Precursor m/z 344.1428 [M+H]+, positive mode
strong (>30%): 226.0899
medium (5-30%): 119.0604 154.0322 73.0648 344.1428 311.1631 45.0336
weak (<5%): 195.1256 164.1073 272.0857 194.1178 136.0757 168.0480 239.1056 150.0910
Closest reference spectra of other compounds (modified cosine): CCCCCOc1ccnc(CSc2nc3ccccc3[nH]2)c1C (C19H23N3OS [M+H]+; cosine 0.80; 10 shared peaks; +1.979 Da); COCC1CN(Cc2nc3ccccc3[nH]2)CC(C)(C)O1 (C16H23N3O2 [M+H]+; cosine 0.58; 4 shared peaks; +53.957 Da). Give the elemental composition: C18H21N3O2S. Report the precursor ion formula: C18H22N3O2S+. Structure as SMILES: COCCCOc1ccnc(CSc2nc3ccccc3[nH]2)c1C. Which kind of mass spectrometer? Orbitrap ID-X. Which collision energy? NCE 30.
